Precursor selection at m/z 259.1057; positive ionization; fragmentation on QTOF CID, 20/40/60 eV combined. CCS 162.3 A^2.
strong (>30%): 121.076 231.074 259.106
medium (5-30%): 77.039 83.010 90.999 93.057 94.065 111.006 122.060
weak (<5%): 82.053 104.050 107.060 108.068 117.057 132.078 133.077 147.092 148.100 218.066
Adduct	[M+H]+
Formula	C12H13F3N2O
Precursor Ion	C12H14F3N2O+
Neutral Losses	C2H4 (ethylene) to 231.074
Diagnostic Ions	77.039 = phenyl
Groups	amide; aniline nitrogen; benzene ring; trifluoromethyl
Smiles	O=C(CC(F)(F)F)Nc1ccc2c(c1)CCCN2
